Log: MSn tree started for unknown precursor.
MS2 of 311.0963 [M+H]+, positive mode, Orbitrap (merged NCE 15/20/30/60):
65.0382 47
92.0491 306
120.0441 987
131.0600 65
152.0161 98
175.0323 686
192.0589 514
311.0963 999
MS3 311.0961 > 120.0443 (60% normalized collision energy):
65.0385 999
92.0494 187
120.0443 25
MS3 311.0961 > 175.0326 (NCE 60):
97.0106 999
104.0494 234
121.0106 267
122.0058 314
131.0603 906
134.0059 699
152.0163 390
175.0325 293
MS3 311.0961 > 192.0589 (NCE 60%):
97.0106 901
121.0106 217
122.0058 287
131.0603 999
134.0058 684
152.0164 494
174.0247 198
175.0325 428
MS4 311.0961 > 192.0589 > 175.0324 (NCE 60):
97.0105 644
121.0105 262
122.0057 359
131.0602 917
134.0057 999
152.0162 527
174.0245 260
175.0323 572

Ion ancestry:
C16H15N4OS+ -(C9H9N3S)-> C7H6NO+
C16H15N4OS+ -(C7H8N2O)-> C9H7N2S+
C16H15N4OS+ -(C7H5NO)-> C9H10N3S+ -(H3N)-> C9H7N2S+
FORMULA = C16H14N4OS
SMILES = O=C(Cc1cccnc1)NCc1nccnc1-c1ccsc1
